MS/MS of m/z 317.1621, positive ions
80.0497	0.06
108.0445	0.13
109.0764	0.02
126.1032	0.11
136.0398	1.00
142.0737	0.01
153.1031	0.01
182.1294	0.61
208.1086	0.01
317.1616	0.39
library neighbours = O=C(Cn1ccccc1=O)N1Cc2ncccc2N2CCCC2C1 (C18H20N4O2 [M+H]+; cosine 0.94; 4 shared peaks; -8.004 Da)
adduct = [M+H]+
candidate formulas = C16H20N4O3 (+4.1 ppm), C16H28O2S2 (+5.5 ppm), C11H21ClN8O (+6.8 ppm), C10H21N8O2P (+7.3 ppm); 35 CHNOPSFCl formulas within 10 ppm
formula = C16H20N4O3
precursor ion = C16H21N4O3+
rdbe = 9
smiles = CCc1nc(C2CCCN(C(=O)c3ccc(C)[nH]c3=O)C2)no1
instrument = Bruker timsTOF Pro 2
collision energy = 20/40/60 eV combined
